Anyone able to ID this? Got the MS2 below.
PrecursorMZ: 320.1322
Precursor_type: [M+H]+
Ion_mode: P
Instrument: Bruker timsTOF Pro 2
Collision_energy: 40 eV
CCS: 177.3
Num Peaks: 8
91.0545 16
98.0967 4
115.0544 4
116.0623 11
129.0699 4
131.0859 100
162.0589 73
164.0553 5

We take [M+H]+, so the intact neutral weighs 320.1322 - 1.0073 = 319.1249 Da.
42 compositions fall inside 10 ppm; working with C17H21NO3S (+2.2 ppm; RDBE 8).
Taking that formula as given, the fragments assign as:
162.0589 C6H12NO2S+, loss of C11H10O
131.0859 C10H11+, loss of C7H11NO3S
129.0699 C10H9+, loss of C7H13NO3S
116.0623 C9H8+, loss of C8H14NO3S
115.0544 C9H7+, loss of C8H15NO3S
98.0967 C6H12N+, loss of C11H10O3S
91.0545 C7H7+, loss of C10H15NO3S; benzyl/tropylium
Fragment-to-structure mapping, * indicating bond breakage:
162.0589 *N1CC2CS(=O)(=O)CC2C1
131.0859 *Cc1cccc(C2CC2)c1
129.0699 *Cc1cccc(C2CC2)c1
116.0623 *c1cccc(C2CC2)c1
ID: O=C(Cc1cccc(C2CC2)c1)N1CC2CS(=O)(=O)CC2C1  FORMULA: C17H21NO3S
